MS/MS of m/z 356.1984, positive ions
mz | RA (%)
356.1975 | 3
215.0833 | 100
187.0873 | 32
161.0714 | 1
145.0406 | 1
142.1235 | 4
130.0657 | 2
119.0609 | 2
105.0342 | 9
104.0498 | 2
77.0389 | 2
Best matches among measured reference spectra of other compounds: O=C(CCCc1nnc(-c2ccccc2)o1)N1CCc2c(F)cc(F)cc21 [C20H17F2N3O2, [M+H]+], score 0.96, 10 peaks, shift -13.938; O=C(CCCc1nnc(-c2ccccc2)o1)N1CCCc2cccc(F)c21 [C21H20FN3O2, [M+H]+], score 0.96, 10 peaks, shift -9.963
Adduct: [M+H]+
Molecular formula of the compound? C20H25N3O3
Assigned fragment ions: 215.0833 C12H11N2O2+, 187.0873 C11H11N2O+, 142.1235 C8H16NO+, 105.0342 C7H5O+
Unsaturation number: 10
Enter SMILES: O=C(CCCc1nnc(-c2ccccc2)o1)N1CCOC2CCCCC21
What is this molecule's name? 1-(octahydro-2H-1,4-benzoxazin-4-yl)-4-(5-phenyl-1,3,4-oxadiazol-2-yl)butan-1-one
Instrument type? Bruker timsTOF Pro 2
Which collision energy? 20/40/60 eV combined
